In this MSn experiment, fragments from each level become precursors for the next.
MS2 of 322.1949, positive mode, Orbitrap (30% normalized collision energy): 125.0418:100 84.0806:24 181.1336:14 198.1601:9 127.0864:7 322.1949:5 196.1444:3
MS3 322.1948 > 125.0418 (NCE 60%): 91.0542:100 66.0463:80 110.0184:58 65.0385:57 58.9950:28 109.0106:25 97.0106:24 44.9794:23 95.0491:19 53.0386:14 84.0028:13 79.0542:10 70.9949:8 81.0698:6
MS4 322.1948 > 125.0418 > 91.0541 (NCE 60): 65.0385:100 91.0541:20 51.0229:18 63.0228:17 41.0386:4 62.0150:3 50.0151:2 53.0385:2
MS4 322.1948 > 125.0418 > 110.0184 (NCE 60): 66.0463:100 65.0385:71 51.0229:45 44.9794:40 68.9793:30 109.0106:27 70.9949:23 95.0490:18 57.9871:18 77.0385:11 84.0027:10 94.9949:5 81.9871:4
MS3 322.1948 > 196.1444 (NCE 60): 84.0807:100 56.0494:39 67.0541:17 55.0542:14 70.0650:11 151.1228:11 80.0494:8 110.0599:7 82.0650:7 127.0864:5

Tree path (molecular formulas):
C17H28N3OS+ -(C10H19N3O)-> C7H9S+ -(H2S)-> C7H7+
C17H28N3OS+ -(C10H19N3O)-> C7H9S+ -(CH3)-> C6H6S+
C17H28N3OS+ -(C7H10S)-> C10H18N3O+
1. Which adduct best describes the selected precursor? [M+H]+
2. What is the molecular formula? C17H27N3OS
3. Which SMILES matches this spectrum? CCc1ccc(CNC(=O)N2CCCC(N3CCCC3)C2)s1
